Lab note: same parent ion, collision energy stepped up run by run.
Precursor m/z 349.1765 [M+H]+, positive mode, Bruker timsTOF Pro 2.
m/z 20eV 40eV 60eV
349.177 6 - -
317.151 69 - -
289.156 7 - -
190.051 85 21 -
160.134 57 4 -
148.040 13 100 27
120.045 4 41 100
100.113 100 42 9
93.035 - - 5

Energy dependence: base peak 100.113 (C6H14N+) at low CE -> 120.045 (C7H6NO+) at high CE.
Which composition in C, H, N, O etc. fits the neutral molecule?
C18H24N2O5
Structure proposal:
COC(=O)C(CC(C)C)N(C)C(=O)CC1Oc2ccccc2NC1=O
